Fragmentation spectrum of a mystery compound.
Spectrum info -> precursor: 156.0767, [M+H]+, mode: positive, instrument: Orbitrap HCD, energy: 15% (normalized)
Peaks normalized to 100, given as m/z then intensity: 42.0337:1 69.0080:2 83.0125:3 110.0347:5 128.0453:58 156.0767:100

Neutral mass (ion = [M+H]+): 156.0767 - 1.0073 = 155.0694 Da.
Unique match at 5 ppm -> C6H9N3O2 (-0.3 ppm, RDBE = 4)
Diagnostic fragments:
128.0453 C4H6N3O2+, loss of ethylene (C2H4)
110.0347 C4H4N3O+, loss of C2H6O
Fragment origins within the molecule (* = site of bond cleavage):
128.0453 *n1nnc(C)c1C(=O)O
110.0347 *C(=O)c1c(C)nnn1*
Taken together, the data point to 1-ethyl-4-methyl-1H-1,2,3-triazole-5-carboxylic acid (C6H9N3O2; Cc1nnn(CC)c1C(=O)O).
